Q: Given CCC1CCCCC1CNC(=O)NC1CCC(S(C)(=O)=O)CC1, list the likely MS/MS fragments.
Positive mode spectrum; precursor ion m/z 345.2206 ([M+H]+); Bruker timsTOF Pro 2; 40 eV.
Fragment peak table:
mz,intensity,formula
69.070,4,C5H9+
79.054,11,C6H7+
81.001,43,CH5O2S+
81.070,100,C6H9+
82.997,2,
83.086,3,C6H11+
98.097,5,C6H12N+
121.029,38,
161.064,13,C7H13O2S+
175.076,20,
178.091,57,C7H16NO2S+
180.088,4,
185.166,4,C10H21N2O+
Ion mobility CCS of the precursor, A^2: 187.9
